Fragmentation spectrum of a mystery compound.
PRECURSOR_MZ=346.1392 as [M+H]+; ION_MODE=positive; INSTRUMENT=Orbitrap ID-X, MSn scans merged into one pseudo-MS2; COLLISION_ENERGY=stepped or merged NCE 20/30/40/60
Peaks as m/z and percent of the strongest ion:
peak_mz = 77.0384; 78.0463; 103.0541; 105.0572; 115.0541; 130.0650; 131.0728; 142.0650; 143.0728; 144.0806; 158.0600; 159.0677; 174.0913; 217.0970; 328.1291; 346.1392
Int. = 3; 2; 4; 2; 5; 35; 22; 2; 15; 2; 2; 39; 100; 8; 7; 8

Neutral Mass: 345.1325
Precursor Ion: C17H20N3O5+
Fragments: 174.0913 C11H12NO+, 159.0677 C10H9NO+, 143.0728 C10H9N+, 131.0728 C9H9N+, 130.0650 C9H8N+
Diagnostic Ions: 130.0650 = indolylmethyl (quinolinium), 77.0384 = phenyl
Formula: C17H19N3O5
Rdbe: 10
Class: Organoheterocyclic compounds > Azolidines
Groups: carboxylic acid, imide, methoxy, urea, benzene ring, indole
Smiles: COc1ccc2[nH]cc(CCN3C(=O)NC(CCC(=O)O)C3=O)c2c1
